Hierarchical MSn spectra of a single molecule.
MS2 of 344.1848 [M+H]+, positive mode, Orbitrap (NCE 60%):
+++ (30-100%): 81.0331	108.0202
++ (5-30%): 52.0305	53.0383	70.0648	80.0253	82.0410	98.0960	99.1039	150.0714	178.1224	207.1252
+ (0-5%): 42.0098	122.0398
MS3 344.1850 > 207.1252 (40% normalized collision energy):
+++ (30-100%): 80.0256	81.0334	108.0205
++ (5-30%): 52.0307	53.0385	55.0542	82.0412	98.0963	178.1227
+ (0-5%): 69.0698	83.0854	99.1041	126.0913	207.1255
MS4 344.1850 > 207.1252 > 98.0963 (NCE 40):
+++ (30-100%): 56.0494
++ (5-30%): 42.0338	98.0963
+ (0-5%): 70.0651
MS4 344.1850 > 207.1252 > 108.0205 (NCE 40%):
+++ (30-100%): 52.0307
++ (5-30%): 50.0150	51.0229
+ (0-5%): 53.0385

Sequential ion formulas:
C20H26NO4+ -(C8H9O2)-> C12H17NO2+ -(C6H5O2)-> C6H12N+
C20H26NO4+ -(C8H9O2)-> C12H17NO2+ -(C6H13N)-> C6H4O2+
{"formula": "C20H25NO4", "smiles": "CCOc1ccc(OCc2ccc(C(=O)N3CCC(C)CC3)o2)cc1"}
